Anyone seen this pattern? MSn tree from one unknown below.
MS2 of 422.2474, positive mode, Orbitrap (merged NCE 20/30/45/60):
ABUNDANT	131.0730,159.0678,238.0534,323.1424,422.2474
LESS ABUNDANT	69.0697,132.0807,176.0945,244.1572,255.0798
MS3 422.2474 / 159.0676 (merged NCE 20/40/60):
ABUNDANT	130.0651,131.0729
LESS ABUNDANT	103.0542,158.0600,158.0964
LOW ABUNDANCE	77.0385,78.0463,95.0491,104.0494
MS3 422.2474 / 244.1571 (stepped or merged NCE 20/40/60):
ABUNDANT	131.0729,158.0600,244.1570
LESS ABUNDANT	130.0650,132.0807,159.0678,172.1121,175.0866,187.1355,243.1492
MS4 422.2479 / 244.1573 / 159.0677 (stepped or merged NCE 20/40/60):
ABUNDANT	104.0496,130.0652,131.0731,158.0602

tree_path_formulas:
C22H36N3O3S+, minus C12H27N2O2S gives C10H9NO+
C22H36N3O3S+, minus C7H16NO2S gives C15H20N2O+, minus C5H11N gives C10H9NO+
{"adduct": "[M+H]+", "formula": "C22H35N3O3S", "smiles": "CC1CCN(C(CNC(=O)c2ccc3c(c2)CCCN3S(C)(=O)=O)C(C)C)CC1"}
